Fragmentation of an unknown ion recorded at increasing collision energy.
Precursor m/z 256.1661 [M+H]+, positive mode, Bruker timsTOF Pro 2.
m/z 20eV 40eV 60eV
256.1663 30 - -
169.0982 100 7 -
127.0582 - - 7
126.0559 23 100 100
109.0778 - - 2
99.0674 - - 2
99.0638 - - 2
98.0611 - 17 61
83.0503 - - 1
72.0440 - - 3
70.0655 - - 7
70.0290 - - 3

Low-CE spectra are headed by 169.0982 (C8H13N2O2+); high-CE spectra are headed by 126.0559 (C6H8NO2+).
{"formula": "C12H21N3O3", "smiles": "CC(C)NC(=O)CN(C)CCN1C(=O)CCC1=O"}
